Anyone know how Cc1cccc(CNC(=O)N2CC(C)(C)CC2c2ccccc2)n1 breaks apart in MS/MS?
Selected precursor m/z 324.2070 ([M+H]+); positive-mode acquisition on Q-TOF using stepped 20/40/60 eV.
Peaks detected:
#m/z	relative abundance
79.055	8
91.055	24
106.066	57
117.071	32
149.072	100
159.118	16
176.144	63
324.207	31
